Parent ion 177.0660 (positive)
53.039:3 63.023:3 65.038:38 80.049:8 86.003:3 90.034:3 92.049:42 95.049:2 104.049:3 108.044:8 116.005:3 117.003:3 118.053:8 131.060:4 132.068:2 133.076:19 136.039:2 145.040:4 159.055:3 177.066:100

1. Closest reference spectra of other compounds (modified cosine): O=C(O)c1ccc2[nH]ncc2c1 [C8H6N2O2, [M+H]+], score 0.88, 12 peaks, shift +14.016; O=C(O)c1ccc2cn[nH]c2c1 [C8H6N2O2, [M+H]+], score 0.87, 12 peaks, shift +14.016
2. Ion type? [M+H]+
3. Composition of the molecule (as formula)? C9H8N2O2
4. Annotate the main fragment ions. 145.040 C8H5N2O+, 133.076 C8H9N2+, 131.060 C8H7N2+, 118.053 C7H6N2+
5. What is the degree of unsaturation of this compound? 7
6. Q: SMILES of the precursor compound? O=C(O)c1ccc2n[nH]c(C)c2c1
7. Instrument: Orbitrap ID-X
8. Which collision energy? merged NCE 20/45/60
